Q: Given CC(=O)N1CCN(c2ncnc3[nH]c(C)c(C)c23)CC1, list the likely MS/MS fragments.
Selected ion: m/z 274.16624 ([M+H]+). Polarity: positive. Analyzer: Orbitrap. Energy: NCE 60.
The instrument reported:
[43.01767:8 (C2H3O+)|44.04930:21 (C2H6N+)|70.06476:25 (C4H8N+)|86.05961:7 (C4H8NO+)|95.02360:5|112.07528:15 (C6H10NO+)|113.03419:3|119.05997:5|121.07560:8|146.07085:29 (C8H8N3+)|162.10220:5|163.09753:12 (C8H11N4+)|164.08156:3|187.09751:5 (C10H11N4+)|189.11316:100 (C10H13N4+)|232.15551:4 (C12H18N5+)]
